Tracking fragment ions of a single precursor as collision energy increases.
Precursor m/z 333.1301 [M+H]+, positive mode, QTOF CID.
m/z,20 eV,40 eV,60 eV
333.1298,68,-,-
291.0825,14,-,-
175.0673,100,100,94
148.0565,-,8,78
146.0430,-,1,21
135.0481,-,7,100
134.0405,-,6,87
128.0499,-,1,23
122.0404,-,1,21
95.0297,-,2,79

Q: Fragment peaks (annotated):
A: 291.0825 C12H12FN6S+, 175.0673 C10H8FN2+, 128.0499 C9H6N+, 95.0297 C6H4F+
Q: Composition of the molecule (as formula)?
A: C15H17FN6S
Q: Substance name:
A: 5-({[1-(3-fluorophenyl)-1H-pyrazol-3-yl]methyl}sulfanyl)-4-(propan-2-yl)-4H-1,2,4-triazol-3-amine
Q: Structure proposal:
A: CC(C)n1c(N)nnc1SCc1ccn(-c2cccc(F)c2)n1
